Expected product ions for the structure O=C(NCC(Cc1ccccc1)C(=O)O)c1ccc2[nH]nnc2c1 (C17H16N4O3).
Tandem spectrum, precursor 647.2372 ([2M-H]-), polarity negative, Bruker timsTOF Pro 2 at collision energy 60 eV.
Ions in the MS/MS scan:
(118.040) 33 C6H4N3-
(118.045) 6
(161.047) 100 C7H5N4O-
(173.049) 3 C8H5N4O-
(323.115) 68 C17H15N4O3-
CCS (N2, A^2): 245.1
